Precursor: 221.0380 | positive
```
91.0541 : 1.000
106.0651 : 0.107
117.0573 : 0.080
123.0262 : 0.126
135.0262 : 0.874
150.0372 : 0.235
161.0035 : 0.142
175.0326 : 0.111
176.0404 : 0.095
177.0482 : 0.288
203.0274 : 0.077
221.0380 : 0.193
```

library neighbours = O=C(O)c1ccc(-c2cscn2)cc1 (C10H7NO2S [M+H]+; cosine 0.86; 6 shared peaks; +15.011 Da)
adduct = [M+H]+
candidate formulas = C10H8N2O2S (+0.3 ppm), C8H2F2N6 (-0.8 ppm), C7H12ClF3S (+3.1 ppm), C5H11F3N2S2 (-3.9 ppm); 11 CHNOPSFCl formulas within 5 ppm
formula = C10H8N2O2S
fragments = 203.0274 C10H7N2OS+; 177.0482 C9H9N2S+; 176.0404 C9H8N2S+; 175.0326 C9H7N2S+
smiles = Nc1nc(-c2ccc(C(=O)O)cc2)cs1
instrument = Orbitrap ID-X
collision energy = NCE 45
